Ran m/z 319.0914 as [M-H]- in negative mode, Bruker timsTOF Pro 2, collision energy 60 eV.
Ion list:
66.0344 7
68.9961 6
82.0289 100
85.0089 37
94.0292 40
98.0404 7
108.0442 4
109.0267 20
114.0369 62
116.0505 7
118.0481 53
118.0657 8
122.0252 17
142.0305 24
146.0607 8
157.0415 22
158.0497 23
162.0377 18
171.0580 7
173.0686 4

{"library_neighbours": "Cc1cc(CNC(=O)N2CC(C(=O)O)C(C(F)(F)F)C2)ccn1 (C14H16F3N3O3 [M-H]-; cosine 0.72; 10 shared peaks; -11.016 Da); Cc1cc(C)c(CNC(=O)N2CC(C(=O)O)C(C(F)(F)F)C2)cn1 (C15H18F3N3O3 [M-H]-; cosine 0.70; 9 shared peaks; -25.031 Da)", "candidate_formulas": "C11H18ClFN6S (+0.2 ppm), C13H15F3N2O4 (+0.9 ppm), C11H13ClN10 (-8.3 ppm); 70 CHNOPSFCl formulas within 10 ppm", "formula": "C13H15F3N2O4", "fragments": "162.0377 C6H6F2NO2-, 142.0305 C6H5FNO2-, 122.0252 C6H4NO2-, 118.0481 C5H6F2N-, 109.0267 C4H4F3-, 94.0292 C5H4NO-, 82.0289 C4H4NO-, 66.0344 C4H4N-", "smiles": "Cc1noc(C)c1CC(=O)N1CC(C(=O)O)C(C(F)(F)F)C1"}
